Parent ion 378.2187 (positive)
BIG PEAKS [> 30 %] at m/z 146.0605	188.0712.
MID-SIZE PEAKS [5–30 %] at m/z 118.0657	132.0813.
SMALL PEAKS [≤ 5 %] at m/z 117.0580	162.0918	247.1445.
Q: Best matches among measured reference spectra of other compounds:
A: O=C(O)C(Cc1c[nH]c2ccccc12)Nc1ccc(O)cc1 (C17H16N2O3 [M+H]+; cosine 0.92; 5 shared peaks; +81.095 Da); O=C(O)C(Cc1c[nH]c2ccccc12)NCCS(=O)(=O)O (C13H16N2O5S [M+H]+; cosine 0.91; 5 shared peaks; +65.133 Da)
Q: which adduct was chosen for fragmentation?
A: [M+H]+
Q: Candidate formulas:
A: C13H28FN9OS (-1.9 ppm), C15H31F4N3OS (-2.6 ppm), C23H27N3O2 (+2.9 ppm), C10H29F2N9O2S (-5.0 ppm), C17H32FN3O3S (-9.1 ppm); 42 CHNOPSFCl formulas within 10 ppm
Q: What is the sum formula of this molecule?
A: C23H27N3O2
Q: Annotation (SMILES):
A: CC(=O)N1CCc2cc(C(=O)N(C(C)C)C3CCCc4cccnc43)ccc21
Q: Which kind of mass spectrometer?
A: Bruker timsTOF Pro 2
Q: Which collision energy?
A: 40 eV
Q: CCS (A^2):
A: 197.8
